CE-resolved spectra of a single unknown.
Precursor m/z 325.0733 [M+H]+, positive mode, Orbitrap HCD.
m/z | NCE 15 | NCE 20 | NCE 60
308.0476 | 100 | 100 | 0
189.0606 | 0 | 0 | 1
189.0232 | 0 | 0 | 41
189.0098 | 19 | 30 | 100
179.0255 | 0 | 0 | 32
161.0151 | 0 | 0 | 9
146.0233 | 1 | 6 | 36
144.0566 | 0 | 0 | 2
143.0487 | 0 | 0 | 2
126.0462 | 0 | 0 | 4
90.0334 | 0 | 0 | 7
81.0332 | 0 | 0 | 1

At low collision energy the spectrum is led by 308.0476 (C18H11ClNO2+); at high energy, 189.0098 (C11H6ClO+) takes over.
FRAGMENTS: 308.0476 C18H11ClNO2+, 189.0098 C11H6ClO+, 146.0233 C8H4NO2+
FORMULA: C18H13ClN2O2
SMILES: NC(=O)c1ccccc1NC(=O)c1cccc2c(Cl)cccc12
NAME: N-[2-(aminocarbonyl)phenyl]-5-chloro-1-naphthamide
